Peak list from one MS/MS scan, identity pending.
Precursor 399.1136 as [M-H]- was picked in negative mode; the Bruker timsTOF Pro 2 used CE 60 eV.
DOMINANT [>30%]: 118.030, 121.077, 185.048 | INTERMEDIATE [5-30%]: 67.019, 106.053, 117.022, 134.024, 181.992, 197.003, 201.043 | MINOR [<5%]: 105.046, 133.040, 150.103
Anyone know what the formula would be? C19H20N4O4S. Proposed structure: O=C(Nc1ccc(S(=O)(=O)N2CCC(c3ncc[nH]3)CC2)cc1)c1ccco1.
